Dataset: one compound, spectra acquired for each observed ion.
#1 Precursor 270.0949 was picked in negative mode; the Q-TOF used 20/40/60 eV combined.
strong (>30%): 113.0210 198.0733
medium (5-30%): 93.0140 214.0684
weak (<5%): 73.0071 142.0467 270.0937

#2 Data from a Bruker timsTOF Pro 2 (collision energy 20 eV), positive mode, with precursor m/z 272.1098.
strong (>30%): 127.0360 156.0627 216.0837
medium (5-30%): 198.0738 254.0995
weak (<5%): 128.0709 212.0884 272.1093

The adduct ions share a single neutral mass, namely 271.1022 from 270.0949 as [M-H]-, 271.1025 from 272.1098 as [M+H]+.
Q: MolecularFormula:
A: C13H15F2NO3
Q: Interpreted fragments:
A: from the [M+H]+ precursor, 254.0995 C13H14F2NO2+; 216.0837 C10H12F2NO2+; 198.0738 C10H10F2NO+; 156.0627 C8H8F2N+; 127.0360 C7H5F2+
Q: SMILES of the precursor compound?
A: CCC(=O)N(CCC(=O)O)Cc1ccc(F)c(F)c1
